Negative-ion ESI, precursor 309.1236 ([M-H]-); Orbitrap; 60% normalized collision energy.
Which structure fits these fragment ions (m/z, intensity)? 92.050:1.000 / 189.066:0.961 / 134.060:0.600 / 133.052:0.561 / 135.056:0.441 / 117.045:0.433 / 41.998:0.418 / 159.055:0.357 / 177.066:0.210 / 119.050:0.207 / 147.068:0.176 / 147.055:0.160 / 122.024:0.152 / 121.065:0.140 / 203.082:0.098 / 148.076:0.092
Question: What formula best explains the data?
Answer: C18H18N2O3
Question: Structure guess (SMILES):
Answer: CC(=O)Nc1ccc(C(=O)NCC2COc3ccccc32)cc1
